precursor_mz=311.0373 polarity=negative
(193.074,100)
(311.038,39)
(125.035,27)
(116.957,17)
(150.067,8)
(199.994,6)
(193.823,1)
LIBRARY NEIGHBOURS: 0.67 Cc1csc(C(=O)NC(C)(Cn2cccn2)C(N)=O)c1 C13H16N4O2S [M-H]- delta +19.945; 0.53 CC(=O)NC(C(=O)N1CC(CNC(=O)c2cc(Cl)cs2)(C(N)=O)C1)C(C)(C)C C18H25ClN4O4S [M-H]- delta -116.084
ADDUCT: [M-H]-
CANDIDATE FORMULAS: C12H13ClN4O2S (-0.6 ppm), C10H9FN6O3S (+1.6 ppm), C13H5F5N4 (+3.7 ppm); 84 CHNOPSFCl formulas within 10 ppm
FORMULA: C12H13ClN4O2S
FRAGMENTS: 199.994 C8H7ClNOS-; 193.074 C8H9N4O2-; 150.067 C7H8N3O-; 125.035 C5H5N2O2-; 116.957 C4H2ClS-
RDBE: 8
SMILES: CC(Cn1cccn1)(NC(=O)c1cscc1Cl)C(N)=O
INSTRUMENT: Bruker timsTOF Pro 2
COLLISION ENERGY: 20 eV
CCS: 185.1
